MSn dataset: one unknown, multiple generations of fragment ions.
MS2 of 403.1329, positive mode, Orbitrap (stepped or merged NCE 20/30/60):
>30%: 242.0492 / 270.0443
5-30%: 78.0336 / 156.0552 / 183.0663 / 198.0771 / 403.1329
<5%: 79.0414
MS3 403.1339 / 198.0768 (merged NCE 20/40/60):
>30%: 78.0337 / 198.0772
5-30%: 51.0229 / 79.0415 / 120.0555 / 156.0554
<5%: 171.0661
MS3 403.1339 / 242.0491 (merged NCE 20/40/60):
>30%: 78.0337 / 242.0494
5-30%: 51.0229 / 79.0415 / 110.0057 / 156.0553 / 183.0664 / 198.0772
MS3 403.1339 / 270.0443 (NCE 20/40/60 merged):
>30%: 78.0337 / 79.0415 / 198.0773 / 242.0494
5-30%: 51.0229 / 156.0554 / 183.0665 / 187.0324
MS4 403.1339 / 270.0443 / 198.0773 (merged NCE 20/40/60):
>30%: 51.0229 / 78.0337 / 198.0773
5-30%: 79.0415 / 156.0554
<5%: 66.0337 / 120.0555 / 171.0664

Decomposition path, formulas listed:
C21H19N6OS+, minus C11H11NOS gives C10H8N5+
C21H19N6OS+, minus C10H11NO gives C11H8N5S+
C21H19N6OS+, minus C9H11N gives C12H8N5OS+, minus C2OS gives C10H8N5+
{"adduct": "[M+H]+", "formula": "C21H18N6OS", "smiles": "O=C(CSc1nnc2ccc(-c3cccnc3)nn12)N1CCCc2ccccc21"}
